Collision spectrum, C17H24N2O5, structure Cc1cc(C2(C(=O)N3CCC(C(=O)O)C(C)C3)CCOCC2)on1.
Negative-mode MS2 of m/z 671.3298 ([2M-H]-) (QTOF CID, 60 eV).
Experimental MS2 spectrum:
335.1610	100
166.0878	17
136.0768	3
Collision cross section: 258.4
